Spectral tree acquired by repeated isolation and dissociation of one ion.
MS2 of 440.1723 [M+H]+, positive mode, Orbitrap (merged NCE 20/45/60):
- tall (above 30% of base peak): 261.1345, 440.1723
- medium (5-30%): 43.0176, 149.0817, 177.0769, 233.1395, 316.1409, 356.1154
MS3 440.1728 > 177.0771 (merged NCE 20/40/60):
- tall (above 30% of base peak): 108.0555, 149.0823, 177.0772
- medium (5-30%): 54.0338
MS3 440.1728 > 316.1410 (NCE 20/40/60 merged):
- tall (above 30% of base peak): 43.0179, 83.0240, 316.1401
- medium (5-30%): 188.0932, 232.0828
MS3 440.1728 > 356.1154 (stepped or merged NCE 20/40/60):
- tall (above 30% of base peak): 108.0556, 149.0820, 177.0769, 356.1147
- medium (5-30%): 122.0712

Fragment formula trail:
C22H23FN5O4+ -(C5H8O)-> C17H15FN5O3+
Predicted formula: C22H22FN5O4
Report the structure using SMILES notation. O1CCCC1Cn1c(C)cn2c3c(=O)n(CC(=O)c4ccc(F)cc4)c(=O)n(C)c3nc12
